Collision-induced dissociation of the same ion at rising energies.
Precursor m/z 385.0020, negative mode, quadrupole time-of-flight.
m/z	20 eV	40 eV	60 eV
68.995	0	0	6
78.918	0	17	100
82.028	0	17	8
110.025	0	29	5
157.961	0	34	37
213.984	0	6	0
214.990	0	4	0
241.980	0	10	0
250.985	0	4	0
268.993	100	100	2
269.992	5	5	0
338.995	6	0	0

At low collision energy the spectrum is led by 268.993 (C10H10BrN2O2-); at high energy, 78.918 (Br-) takes over.
How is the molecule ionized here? [M+HCOO]-. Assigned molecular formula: C11H12BrF3N2O2. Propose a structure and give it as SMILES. Brc1cc(C(=O)N2CCC(O)(C(F)(F)F)C2)n(C)c1.
